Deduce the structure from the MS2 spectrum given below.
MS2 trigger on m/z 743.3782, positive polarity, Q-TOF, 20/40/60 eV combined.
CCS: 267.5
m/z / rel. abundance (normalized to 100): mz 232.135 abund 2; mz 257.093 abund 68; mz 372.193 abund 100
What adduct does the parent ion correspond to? [2M+H]+
Neutral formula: C20H25N3O4
Putative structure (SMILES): Cc1noc(C)c1C(=O)NCc1ccc(C(=O)N2CC(C)OC(C)C2)cc1
